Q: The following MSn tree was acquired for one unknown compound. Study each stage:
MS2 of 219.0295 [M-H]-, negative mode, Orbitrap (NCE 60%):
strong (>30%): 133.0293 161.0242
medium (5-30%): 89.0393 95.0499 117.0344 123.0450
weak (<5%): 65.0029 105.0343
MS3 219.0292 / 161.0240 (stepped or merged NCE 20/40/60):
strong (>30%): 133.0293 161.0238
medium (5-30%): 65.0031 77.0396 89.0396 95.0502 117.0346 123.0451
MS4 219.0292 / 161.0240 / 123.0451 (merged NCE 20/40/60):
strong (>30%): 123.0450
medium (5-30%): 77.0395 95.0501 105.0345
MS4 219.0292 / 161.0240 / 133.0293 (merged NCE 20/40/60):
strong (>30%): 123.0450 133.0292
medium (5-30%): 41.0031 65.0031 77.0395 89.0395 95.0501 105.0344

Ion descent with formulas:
C11H7O5-, minus C2H2O2 gives C9H5O3-, minus CO gives C8H5O2-
Formula	C11H8O5
Smiles	O=C(O)COc1ccc2ccc(=O)oc2c1
